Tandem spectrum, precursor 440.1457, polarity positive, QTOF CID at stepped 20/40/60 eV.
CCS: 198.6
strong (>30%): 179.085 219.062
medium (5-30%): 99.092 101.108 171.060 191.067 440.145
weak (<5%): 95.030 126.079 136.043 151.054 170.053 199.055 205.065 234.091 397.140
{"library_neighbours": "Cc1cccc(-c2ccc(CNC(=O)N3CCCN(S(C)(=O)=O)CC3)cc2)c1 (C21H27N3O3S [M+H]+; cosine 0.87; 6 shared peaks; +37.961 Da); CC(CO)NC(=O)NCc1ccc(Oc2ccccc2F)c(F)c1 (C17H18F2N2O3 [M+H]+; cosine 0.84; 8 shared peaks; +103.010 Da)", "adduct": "[M+H]+", "formula": "C20H23F2N3O4S", "smiles": "CS(=O)(=O)N1CCCN(C(=O)NCc2ccc(Oc3ccccc3F)c(F)c2)CC1"}
